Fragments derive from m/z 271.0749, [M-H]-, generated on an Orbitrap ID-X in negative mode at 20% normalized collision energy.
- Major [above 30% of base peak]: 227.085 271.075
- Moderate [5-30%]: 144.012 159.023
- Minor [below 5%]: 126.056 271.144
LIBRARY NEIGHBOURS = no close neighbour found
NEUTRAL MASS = 272.0831
CANDIDATE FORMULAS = C9H18FO6P (-1.2 ppm), C11H19ClF2OS (+3.1 ppm), C11H16N2O4S (-3.3 ppm); 19 CHNOPSFCl formulas within 5 ppm
FORMULA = C11H16N2O4S
NEUTRAL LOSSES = CO2 (carbon dioxide) to 227.085
GROUPS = carboxylic acid; sulfonamide; piperidine
SMILES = C1CN(S(=O)(=O)c2ccn(C)c2)CCC1C(=O)O
